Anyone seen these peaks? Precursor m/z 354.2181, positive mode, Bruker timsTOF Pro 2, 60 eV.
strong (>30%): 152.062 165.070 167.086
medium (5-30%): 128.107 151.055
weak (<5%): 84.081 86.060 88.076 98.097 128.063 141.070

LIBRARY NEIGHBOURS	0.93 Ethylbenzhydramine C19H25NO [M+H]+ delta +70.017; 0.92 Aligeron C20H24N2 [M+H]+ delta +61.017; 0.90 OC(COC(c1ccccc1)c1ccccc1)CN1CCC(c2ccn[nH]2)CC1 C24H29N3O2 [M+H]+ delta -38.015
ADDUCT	[M+H]+
NEUTRAL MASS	353.2103
FORMULA	C21H27N3O2
RDBE	10
SMILES	C(=O)(NC(C)CN1CCOCC1)NC(c1ccccc1)c1ccccc1
